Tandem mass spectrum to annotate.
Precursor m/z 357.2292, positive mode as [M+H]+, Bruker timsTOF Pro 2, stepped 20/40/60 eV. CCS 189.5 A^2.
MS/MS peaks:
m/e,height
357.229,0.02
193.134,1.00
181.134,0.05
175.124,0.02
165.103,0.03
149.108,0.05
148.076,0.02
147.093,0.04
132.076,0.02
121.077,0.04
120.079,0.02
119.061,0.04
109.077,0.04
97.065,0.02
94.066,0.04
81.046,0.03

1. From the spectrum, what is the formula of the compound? C20H28N4O2
2. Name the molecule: 3-[2-({[(2R,3S)-2-(1-ethyl-1H-pyrazol-5-yl)oxan-3-yl]methyl}amino)ethyl]benzamide
3. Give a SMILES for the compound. CCn1nccc1C1OCCCC1CNCCc1cccc(C(N)=O)c1
